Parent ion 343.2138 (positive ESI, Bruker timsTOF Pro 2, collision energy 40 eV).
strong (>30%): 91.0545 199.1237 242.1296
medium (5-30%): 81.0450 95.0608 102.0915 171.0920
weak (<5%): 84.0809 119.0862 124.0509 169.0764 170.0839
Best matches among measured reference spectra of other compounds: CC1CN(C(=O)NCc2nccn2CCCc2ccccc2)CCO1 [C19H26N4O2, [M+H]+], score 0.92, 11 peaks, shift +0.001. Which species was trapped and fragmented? [M+H]+. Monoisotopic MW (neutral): 342.2056. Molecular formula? C19H26N4O2. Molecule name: 3-hydroxy-N-{[1-(3-phenylpropyl)-1H-imidazol-2-yl]methyl}piperidine-1-carboxamide. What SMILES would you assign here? C(CCc1ccccc1)n1ccnc1CNC(=O)N1CCCC(O)C1.
